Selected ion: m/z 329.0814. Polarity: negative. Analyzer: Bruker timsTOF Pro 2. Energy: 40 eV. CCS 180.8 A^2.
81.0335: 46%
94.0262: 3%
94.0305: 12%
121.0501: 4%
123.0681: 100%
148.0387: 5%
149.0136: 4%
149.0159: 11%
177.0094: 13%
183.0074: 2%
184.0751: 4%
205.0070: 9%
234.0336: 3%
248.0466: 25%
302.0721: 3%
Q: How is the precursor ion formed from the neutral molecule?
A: [M-H]-
Q: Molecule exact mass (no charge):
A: 330.0884
Q: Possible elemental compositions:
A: C13H18N2O6S (+0.4 ppm), C16H15ClN4O2 (+1.0 ppm), C16H17F3O2S (-4.4 ppm), C16H20ClFO2S (+9.1 ppm); 84 CHNOPSFCl formulas within 10 ppm
Q: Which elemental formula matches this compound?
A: C16H15ClN4O2
Q: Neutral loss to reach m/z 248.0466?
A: C2H8ClN
Q: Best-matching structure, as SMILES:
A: n12cnnc1CN(C(=O)Cc1coc3c(C)c(Cl)ccc13)CC2
